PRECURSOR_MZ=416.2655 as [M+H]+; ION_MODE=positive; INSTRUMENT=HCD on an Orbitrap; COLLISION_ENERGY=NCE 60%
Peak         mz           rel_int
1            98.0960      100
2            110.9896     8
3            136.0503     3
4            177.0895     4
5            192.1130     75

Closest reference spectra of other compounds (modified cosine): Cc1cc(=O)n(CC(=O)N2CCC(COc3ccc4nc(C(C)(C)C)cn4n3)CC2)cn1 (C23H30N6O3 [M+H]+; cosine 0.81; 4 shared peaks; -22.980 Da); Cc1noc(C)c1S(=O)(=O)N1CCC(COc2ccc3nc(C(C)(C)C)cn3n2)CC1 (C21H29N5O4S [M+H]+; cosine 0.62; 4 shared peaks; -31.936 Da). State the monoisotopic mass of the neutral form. 415.2583. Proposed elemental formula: C22H33N5O3. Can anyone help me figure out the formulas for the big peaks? 192.1130 C10H14N3O+; 177.0895 C9H11N3O+; 136.0503 C6H6N3O+; 98.0960 C6H12N+. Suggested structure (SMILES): CC(C)(C)c1cn2nc(OCC3CCN(C(=O)NC4CCOCC4)CC3)ccc2n1.
